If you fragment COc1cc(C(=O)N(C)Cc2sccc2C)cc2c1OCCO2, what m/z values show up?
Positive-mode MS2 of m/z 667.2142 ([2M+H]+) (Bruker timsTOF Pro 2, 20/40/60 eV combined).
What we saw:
111.0268 (241) <C6H7S+>; 179.0709 (259) <C10H11O3+>; 193.0502 (999) <C10H9O4+>; 236.0925 (46) <C12H14NO4+>; 334.1116 (625) <C17H20NO4S+>
CCS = 248.3
